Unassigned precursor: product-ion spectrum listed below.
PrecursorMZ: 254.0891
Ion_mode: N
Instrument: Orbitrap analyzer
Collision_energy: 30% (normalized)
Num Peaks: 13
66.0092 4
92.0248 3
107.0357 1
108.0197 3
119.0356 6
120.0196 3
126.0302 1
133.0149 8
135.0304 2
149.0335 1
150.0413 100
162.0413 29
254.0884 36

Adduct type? [M-H]-. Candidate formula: C9H13N5O4. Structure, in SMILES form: Nc1nc(=O)c2ncn(COC(CO)CO)c2[nH]1. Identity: Ganciclovir.
